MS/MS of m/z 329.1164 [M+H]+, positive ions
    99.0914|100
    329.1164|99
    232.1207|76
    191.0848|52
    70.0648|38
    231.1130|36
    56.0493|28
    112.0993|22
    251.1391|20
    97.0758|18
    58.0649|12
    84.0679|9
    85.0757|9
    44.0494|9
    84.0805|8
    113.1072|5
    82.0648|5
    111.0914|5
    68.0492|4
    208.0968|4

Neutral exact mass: 328.1093
Give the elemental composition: C14H20N2O5S
Key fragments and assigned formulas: 232.1207 C13H16N2O2+, 231.1130 C13H15N2O2+, 191.0848 C7H15N2O2S+, 99.0914 C5H11N2+, 70.0648 C4H8N+
2D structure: CS(=O)(=O)N1CCN(CCOc2cccc(C(=O)O)c2)CC1
Instrument: Orbitrap ID-X
CE: NCE 20/30/60 merged
